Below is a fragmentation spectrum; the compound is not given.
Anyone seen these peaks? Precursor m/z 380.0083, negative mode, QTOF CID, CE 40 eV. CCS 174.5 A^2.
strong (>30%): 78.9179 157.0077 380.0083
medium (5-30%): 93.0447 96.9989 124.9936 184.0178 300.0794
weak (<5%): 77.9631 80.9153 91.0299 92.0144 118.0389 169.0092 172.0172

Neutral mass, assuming [M-H]-: 380.0083 + 1.0073 = 381.0156 Da.
The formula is C15H16BrN3O2S (+2.4 ppm, RDBE 9).
Interpreting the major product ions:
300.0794 C15H14N3O2S-, loss of hydrogen bromide (BrH)
184.0178 C6H6N3O2S-, loss of C9H9Br
157.0077 C5H5N2O2S-, loss of C10H10BrN
124.9936 C5H3NOS-, loss of C10H12BrN2O
96.9989 C4H3NS-, loss of C11H12BrN2O2
93.0447 C5H5N2-, loss of C10H10BrNO2S
78.9179 Br-, loss of C15H15N3O2S; bromide
Q: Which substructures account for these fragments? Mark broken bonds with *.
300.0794 *c1ccccc1C1(CNc2ncccc2S(N)(=O)=O)CC1
184.0178 *CNc1ncccc1S(N)(=O)=O
157.0077 *c1ncccc1S(N)(=O)=O
93.0447 *Nc1ncccc1*
Pretty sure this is 2-({[1-(2-bromophenyl)cyclopropyl]methyl}amino)pyridine-3-sulfonamide, C15H16BrN3O2S, SMILES NS(=O)(=O)c1cccnc1NCC1(c2ccccc2Br)CC1.
